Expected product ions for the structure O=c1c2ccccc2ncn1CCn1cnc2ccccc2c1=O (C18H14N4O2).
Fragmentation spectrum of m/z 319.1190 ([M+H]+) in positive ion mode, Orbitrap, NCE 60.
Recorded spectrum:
over 30%: m/z 129.044, 173.071
5 to 30%: m/z 130.028
up to 5%: m/z 123.068
